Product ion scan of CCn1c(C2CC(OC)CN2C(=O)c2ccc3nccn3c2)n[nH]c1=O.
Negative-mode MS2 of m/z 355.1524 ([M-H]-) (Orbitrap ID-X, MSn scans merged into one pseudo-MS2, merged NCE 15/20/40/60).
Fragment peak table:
strong (>30%): 41.9983 [CNO-] 160.0510 [C8H6N3O-] 323.1256 [C16H15N6O2-]
medium (5-30%): 117.0458 [C7H5N2-] 142.0408 [C8H4N3-] 198.0669 [C11H8N3O-] 355.1496
weak (<5%): 40.0191 [C2H2N-] 91.0302 177.0782 [C8H9N4O-] 184.0511 [C10H6N3O-]
